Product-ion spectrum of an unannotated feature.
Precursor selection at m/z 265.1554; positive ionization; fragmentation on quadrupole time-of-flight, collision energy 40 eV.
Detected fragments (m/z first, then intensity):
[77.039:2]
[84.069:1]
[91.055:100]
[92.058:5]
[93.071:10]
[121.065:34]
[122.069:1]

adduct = [M+H]+
formula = C14H20N2O3
smiles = COc1ccccc1CN1CCN(CC(=O)O)CC1
